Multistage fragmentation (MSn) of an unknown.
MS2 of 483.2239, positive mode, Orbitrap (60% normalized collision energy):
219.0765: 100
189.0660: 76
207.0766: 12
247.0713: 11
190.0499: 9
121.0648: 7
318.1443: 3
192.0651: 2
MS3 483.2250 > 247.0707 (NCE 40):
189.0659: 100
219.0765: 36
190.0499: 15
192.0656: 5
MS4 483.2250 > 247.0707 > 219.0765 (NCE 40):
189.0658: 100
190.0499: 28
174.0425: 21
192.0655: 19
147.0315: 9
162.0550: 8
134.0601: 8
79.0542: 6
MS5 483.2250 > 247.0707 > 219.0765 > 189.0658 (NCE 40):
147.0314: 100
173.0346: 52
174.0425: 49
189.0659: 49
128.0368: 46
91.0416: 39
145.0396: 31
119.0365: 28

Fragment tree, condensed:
C25H31N4O6+ -(C13H20N2O2)-> C12H11N2O4+ -(CO)-> C11H11N2O3+ -(CH2O)-> C10H9N2O2+
What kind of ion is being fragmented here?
[M+H]+
Formula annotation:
C25H30N4O6
Can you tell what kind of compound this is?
Carboxylic acids and derivatives / Amino acids, peptides, and analogues
SMILES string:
c1(O)ccc(CCNC(=O)C(NC(=O)Cn2cnc3cc(OC)c(OC)cc3c2=O)C(C)C)cc1
